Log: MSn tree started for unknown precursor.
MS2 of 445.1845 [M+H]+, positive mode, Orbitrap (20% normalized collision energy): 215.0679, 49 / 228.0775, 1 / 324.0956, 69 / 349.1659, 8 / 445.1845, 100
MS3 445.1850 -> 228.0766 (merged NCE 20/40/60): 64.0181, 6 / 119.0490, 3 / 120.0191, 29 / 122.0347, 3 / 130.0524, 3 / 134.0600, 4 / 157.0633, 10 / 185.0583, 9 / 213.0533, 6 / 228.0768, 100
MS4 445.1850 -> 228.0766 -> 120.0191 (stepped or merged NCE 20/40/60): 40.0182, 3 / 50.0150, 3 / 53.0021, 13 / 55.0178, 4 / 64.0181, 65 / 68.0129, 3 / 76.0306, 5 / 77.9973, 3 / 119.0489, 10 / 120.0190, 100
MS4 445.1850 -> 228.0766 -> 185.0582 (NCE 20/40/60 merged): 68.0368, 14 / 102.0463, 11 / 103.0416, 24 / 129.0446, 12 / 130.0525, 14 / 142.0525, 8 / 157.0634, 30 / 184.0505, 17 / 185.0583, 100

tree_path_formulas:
C23H24F3N4O2+ -(C11H14F3N)-> C12H10N3O2+ -(C7H8O)-> C5H2N3O+
formula	C23H23F3N4O2
smiles	COc1ccc(C2CC(C(F)(F)F)n3ncc(C(=O)NCCc4ccccc4)c3N2)cc1
